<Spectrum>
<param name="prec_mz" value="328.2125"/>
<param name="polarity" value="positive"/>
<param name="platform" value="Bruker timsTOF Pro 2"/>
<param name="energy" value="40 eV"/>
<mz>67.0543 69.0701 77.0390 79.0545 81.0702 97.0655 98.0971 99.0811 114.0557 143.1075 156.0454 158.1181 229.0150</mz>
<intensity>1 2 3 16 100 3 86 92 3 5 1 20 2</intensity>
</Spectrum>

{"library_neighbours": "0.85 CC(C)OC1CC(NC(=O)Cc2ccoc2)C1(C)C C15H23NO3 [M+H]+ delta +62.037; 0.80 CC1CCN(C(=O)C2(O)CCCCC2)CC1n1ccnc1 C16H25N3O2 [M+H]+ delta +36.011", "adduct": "[M+H]+", "candidate_formulas": "C14H30FNO6 (-1.5 ppm), C17H29NO5 (+2.0 ppm), C10H27ClFN9 (-3.0 ppm), C11H30N5O4P (+5.1 ppm), C18H30FNOS (+6.1 ppm); 18 CHNOPSFCl formulas within 10 ppm", "formula": "C17H29NO5", "smiles": "COC(=O)C1(N(C)C(=O)C(C)OCC2CCCCO2)CCCC1"}
